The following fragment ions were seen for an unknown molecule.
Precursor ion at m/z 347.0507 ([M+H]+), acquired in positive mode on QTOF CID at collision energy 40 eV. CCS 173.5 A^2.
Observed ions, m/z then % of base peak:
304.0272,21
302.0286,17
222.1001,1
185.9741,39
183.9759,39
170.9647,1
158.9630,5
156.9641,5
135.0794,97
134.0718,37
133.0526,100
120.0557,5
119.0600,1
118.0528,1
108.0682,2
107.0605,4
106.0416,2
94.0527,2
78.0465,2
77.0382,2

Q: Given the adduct [M+H]+, what is the neutral mass? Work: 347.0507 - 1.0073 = 346.0434 Da.
The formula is C15H15BrN4O (+1.4 ppm, RDBE 10).
Interpreting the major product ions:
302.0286 C14H13BrN3+, loss of formamide (or NH3 + CO) (CH3NO)
183.9759 C7H7BrN+, loss of C8H9N3O
156.9641 C6H6Br+, loss of C9H10N4O
134.0718 C7H8N3+, loss of C8H8BrNO
133.0526 C6H5N4+, loss of C9H11BrO
120.0557 C6H6N3+, loss of C9H10BrNO
107.0605 C6H7N2+, loss of C9H9BrN2O
Annotation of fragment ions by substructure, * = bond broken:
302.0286 *C(c1ccc(Br)cc1)N1CCc2cncnc2C1
156.9641 *c1ccc(Br)cc1
134.0718 *N1CCc2cncnc2C1
What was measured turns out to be NC(=O)C(c1ccc(Br)cc1)N1CCc2cncnc2C1, i.e. C15H15BrN4O.
